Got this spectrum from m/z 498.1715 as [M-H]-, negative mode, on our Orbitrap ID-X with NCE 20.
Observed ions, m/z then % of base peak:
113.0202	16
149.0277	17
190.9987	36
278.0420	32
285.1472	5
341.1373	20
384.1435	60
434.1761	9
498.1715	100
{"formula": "C27H27F2NO6", "smiles": "C(Cc1ccc(-c2c(OC)cc(COCC)cc2OC)cc1)(NC(=O)c1c(F)cccc1F)C(=O)O", "name": "Firategrast"}
